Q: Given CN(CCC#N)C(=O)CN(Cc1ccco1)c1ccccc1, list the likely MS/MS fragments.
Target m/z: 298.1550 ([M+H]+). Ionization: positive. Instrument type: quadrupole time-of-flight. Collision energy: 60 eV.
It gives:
77.039 11
79.055 3
81.034 100
91.055 15
103.055 9
106.066 20
115.056 5
117.058 5
118.065 5
127.055 4
128.049 4
128.062 7
130.066 41
143.073 11
144.081 5
154.066 17
166.064 4
167.073 40
168.080 23
186.093 3
